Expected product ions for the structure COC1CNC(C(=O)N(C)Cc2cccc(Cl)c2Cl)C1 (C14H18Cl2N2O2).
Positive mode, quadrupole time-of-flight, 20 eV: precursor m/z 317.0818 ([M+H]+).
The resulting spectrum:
**over 30%** 100.077 [C5H10NO+], 190.019 [C8H10Cl2N+], 317.083 [C14H19Cl2N2O2+]
**5 to 30%** 158.977 [C7H5Cl2+]
**up to 5%** 68.051 [C4H6N+]
Collision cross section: 170.5
